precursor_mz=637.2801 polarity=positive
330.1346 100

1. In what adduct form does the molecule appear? [2M+Na]+
2. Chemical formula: C14H18FN5O2
3. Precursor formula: C28H36F2N10NaO4+
4. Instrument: Bruker timsTOF Pro 2
5. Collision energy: 20/40/60 eV combined
6. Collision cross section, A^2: 240.6
